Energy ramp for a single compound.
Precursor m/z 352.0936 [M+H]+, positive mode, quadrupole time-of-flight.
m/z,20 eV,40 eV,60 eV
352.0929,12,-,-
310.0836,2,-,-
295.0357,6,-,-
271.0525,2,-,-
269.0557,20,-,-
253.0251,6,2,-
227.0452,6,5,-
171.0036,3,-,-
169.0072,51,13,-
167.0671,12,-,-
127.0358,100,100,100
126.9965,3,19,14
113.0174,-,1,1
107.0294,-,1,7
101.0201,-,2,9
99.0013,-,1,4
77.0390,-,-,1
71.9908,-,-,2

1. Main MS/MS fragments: 169.0072 C6H5N2O2S+; 167.0671 C10H9F2+; 127.0358 C7H5F2+; 126.9965 C4H3N2OS+
2. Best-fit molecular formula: C16H15F2N3O2S
3. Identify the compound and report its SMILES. c1cc(CN(C(=O)c2csc(NC(C)=O)n2)C2CC2)c(F)cc1F
